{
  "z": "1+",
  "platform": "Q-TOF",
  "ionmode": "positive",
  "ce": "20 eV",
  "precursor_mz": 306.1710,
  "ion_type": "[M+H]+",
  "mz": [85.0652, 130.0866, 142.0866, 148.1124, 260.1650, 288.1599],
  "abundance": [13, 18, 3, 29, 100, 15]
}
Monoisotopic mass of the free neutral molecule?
305.1627
Formula, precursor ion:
C17H24NO4+
Main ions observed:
288.1599 C17H22NO3+; 260.1650 C16H22NO2+; 148.1124 C10H14N+; 130.0866 C6H12NO2+; 85.0652 C5H9O+
What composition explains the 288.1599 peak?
C17H22NO3+
Which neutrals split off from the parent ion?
H2O (water) to 288.1599; CH2O2 (formic acid (or H2O + CO)) to 260.1650
From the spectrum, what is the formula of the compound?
C17H23NO4
Ring/double-bond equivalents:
7
Substructures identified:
carboxylic acid; amide; benzene ring
Compound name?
2-{[(oxan-2-yl)formamido]methyl}-2-phenylbutanoic acid
Structure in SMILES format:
CCC(CNC(=O)C1CCCCO1)(C(=O)O)c1ccccc1
